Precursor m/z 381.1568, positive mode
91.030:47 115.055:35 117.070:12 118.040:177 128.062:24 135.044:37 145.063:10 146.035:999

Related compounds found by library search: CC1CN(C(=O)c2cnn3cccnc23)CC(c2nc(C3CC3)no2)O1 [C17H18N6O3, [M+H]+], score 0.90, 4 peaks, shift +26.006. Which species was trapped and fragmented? [M+H]+. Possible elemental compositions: C19H28Cl2F2O (+2.6 ppm), C20H20N4O4 (+2.8 ppm), C13H17FN10O3 (+6.9 ppm); 108 CHNOPSFCl formulas within 10 ppm. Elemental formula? C20H20N4O4. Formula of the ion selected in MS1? C20H21N4O4+. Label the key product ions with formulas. 146.035 C7H4N3O+, 135.044 C8H7O2+, 118.040 C6H4N3+, 115.055 C9H7+. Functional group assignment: amide, benzene ring, pyrazole, pyrimidine. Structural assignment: O=C(NCC1(c2ccc3c(c2)OCO3)CCOCC1)c1cnn2cccnc12. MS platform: Bruker timsTOF Pro 2. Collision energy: 60 eV. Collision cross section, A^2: 189.8.
